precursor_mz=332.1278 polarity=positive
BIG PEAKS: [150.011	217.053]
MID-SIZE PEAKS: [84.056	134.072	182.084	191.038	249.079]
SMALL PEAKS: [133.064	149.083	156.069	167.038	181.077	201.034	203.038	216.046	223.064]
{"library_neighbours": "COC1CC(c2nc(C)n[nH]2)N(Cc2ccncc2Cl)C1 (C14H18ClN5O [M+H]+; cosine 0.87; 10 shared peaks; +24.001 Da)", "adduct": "[M+H]+", "neutral_mass": "331.1200", "candidate_formulas": "C16H18ClN5O (+1.6 ppm), C10H20ClF2N5O3 (-5.3 ppm), C14H22NO6P (+6.2 ppm), C13H21F4NO2S (-7.2 ppm); 60 CHNOPSFCl formulas within 10 ppm", "formula": "C16H18ClN5O", "precursor_ion": "C16H19ClN5O+", "rdbe": "10", "smiles": "COC1CC(c2nc(C)n[nH]2)N(Cc2ccc(Cl)cc2C#N)C1", "instrument": "Bruker timsTOF Pro 2", "collision_energy": "40 eV", "ccs": "174.1"}
